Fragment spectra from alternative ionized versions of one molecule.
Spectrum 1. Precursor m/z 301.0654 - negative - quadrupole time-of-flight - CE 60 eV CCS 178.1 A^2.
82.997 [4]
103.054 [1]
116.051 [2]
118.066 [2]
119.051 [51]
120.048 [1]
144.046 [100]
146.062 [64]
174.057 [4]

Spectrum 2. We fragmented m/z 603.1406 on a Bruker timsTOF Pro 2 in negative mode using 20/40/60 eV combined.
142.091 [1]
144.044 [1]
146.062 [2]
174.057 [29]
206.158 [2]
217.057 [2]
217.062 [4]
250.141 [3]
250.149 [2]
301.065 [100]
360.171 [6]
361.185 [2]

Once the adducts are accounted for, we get 302.0727 from 301.0654 as [M-H]-, 302.0739 from 603.1406 as [2M-H]-.
FORMULA: C15H14N2O3S
FRAGMENTS: from the [2M-H]- precursor, 301.065 C15H13N2O3S-; 217.062 C11H9N2O3-; 174.057 C10H8NO2-
NAME: N-[1-(3-oxo-3,4-dihydro-2H-1,4-benzoxazin-6-yl)ethyl]thiophene-2-carboxamide
SMILES: CC(NC(=O)c1cccs1)c1ccc2c(c1)NC(=O)CO2
